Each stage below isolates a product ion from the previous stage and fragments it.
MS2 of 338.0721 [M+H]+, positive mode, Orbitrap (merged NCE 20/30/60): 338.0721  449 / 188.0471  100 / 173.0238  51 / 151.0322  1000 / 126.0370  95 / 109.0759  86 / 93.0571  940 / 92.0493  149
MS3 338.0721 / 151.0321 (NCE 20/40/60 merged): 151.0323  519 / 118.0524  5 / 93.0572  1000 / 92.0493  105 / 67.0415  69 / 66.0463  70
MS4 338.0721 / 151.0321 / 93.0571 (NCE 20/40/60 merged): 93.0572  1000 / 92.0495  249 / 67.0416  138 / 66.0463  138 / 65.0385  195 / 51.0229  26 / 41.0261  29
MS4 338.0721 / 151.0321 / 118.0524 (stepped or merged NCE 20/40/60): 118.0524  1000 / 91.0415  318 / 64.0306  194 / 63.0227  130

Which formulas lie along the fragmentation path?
C15H17ClN3O2S+, minus C8H10ClNO2 gives C7H7N2S+, minus CNS gives C6H7N+
C15H17ClN3O2S+, minus C8H10ClNO2 gives C7H7N2S+, minus HS gives C7H6N2+
1. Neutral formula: C15H16ClN3O2S
2. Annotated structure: COc1cc(NC(=S)NCc2cccnc2)c(OC)cc1Cl
